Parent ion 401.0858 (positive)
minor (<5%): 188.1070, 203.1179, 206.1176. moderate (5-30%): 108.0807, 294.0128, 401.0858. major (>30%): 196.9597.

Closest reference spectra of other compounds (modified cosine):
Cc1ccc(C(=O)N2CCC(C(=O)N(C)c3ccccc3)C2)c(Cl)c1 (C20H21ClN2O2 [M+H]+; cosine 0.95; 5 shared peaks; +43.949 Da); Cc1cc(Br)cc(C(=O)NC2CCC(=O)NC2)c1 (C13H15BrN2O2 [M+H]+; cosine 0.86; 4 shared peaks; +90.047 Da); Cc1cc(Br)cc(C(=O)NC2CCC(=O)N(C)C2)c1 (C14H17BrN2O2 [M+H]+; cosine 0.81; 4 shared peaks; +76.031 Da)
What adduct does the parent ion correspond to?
[M+H]+
Candidate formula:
C20H21BrN2O2
Annotate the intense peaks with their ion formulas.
294.0128 C13H13BrNO2+; 203.1179 C12H15N2O+; 196.9597 C8H6BrO+; 108.0807 C7H10N+
Sum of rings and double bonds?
11
Suggested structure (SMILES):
Cc1ccc(Br)c(C(=O)N2CCC(C(=O)N(C)c3ccccc3)C2)c1
MS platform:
Orbitrap ID-X
Collision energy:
NCE 20%
